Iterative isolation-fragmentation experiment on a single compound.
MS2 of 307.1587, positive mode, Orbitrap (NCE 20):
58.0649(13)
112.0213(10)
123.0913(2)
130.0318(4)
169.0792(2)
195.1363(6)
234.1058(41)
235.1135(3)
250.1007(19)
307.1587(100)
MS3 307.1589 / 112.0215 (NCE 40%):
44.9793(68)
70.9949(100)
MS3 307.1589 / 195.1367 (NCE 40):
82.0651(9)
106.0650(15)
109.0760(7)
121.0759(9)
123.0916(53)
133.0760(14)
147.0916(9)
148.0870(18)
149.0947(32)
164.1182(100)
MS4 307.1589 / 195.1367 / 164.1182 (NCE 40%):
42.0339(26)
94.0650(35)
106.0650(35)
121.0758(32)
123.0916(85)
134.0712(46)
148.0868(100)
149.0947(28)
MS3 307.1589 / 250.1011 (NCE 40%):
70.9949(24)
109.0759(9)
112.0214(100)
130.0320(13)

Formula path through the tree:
C15H23N4OS+, minus C10H17N3O gives C5H6NS+
C15H23N4OS+, minus C5H6NS gives C10H17N3O+, minus CH3O gives C9H14N3+
C15H23N4OS+, minus C3H7N gives C12H16N3OS+
1. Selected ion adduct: [M+H]+
2. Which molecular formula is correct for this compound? C15H22N4OS
3. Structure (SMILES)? Cc1nc(Cn2nc(C)c(C3COCCN3C)c2C)cs1
